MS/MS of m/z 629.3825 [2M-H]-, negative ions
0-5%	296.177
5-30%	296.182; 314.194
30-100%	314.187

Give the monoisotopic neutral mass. 315.1947
MolecularFormula: C18H25N3O2
SMILES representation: CCCn1c(CNC2CCCC(C(=O)O)C2)nc2ccccc21
Can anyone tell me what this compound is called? rac-(1R,3S)-3-{[(1-propyl-1H-1,3-benzodiazol-2-yl)methyl]amino}cyclohexane-1-carboxylic acid
Which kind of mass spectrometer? Bruker timsTOF Pro 2
Energy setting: 40 eV
Collision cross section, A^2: 253.9
